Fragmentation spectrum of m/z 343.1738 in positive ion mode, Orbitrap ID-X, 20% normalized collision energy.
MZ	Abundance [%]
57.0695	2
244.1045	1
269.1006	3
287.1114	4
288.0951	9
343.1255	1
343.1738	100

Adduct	[M+H]+
Candidate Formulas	C16H21F3N4O (-0.7 ppm), C19H20F2N4 (+2.7 ppm), C15H28F2O4S (-3.3 ppm), C9H18F4N10 (+3.9 ppm); 25 CHNOPSFCl formulas within 5 ppm
Formula	C16H21F3N4O
Fragments	287.1114 C12H14F3N4O+
Groups	amide, pyrazole, pyrimidine, trifluoromethyl
Smiles	CC(C)(C)c1cc(C(F)(F)F)n2nc(C(=O)NCC(C)C)cc2n1
